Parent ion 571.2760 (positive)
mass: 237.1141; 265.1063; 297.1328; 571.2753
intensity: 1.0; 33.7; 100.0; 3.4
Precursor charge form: [2M+Na]+. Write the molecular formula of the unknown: C14H18N4O2. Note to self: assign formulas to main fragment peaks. 297.1328 C14H18N4NaO2+; 265.1063 C13H14N4NaO+. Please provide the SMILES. c1(C)nc(NC(=O)C(C)(OC)c2ccccc2)nn1C. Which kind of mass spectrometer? Bruker timsTOF Pro 2. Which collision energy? stepped 20/40/60 eV. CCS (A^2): 240.6.
